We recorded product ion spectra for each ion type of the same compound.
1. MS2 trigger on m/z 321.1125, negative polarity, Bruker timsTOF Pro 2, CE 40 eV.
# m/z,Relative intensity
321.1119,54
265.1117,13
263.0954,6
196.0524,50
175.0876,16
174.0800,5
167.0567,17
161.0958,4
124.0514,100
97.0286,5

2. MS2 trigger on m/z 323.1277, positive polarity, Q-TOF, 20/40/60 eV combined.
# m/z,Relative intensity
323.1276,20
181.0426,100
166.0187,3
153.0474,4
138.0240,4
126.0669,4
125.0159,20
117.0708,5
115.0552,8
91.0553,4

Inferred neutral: 322.1198 from 321.1125 as [M-H]-, 322.1204 from 323.1277 as [M+H]+
FORMULA	C15H19ClN4O2
FRAGMENTS	from the [M-H]- precursor, 167.0567 C6H7N4O2-; 161.0958 C11H13O-; 124.0514 C5H6N3O-
SMILES	CC(C)c1ccc(C(=O)NCCCc2nc(=O)[nH][nH]2)cc1Cl
